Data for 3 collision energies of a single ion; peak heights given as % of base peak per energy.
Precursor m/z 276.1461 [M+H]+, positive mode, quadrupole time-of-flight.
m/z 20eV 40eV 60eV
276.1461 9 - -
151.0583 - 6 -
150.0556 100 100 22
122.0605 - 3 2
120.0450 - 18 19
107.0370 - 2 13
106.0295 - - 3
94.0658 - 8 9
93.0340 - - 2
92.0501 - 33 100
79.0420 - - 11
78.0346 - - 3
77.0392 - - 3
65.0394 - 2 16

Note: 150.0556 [C8H8NO2+] is the top peak at low CE, replaced by 92.0501 [C6H6N+] once the energy is high.
{"fragments": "150.0556 C8H8NO2+; 120.0450 C7H6NO+; 107.0370 C4H3N4+; 92.0501 C6H6N+; 79.0420 C5H5N+", "formula": "C13H17N5O2", "smiles": "CCc1nc(CNC(=O)c2ccc(C)nc2OC)n[nH]1"}
